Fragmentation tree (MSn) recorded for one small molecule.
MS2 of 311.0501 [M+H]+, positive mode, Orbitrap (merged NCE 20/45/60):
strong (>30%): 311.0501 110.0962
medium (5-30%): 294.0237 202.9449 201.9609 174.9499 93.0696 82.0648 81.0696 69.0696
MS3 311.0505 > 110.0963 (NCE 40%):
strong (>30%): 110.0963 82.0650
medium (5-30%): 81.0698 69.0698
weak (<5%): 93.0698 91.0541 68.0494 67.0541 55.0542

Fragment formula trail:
C12H16BrN4O+ -(C5H4BrN3O)-> C7H12N+
FORMULA: C12H15BrN4O
SMILES: O=C(NC12CCCC1NCC2)c1ncc(Br)cn1
